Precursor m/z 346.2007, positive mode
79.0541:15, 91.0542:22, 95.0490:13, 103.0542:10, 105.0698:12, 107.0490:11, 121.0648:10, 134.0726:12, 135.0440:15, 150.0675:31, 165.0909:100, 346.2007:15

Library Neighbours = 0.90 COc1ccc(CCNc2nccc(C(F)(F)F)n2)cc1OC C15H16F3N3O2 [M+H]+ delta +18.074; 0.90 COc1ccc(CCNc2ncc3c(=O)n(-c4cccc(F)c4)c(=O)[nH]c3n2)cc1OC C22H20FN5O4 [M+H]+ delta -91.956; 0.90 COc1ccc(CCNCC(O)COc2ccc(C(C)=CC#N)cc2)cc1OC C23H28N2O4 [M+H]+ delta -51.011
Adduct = [M+H]+
Candidate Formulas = C15H28ClN5O2 (+0.8 ppm), C18H29F2NOS (-1.1 ppm), C20H27NO4 (-1.7 ppm), C12H29ClFN5O3 (-2.5 ppm), C10H29Cl2N9 (+3.3 ppm); 14 CHNOPSFCl formulas within 5 ppm
Formula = C20H27NO4
Fragments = 165.0909 C10H13O2+; 150.0675 C9H10O2+; 135.0440 C8H7O2+; 134.0726 C9H10O+; 105.0698 C8H9+; 95.0490 C6H7O+; 91.0542 C7H7+; 79.0541 C6H7+
Class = Methoxybenzenes
Name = Bevantolol
Smiles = COc1ccc(CCNCC(O)COc2cccc(C)c2)cc1OC
Instrument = Orbitrap ID-X, MSn scans merged into one pseudo-MS2
Collision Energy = merged NCE 20/30/40/60
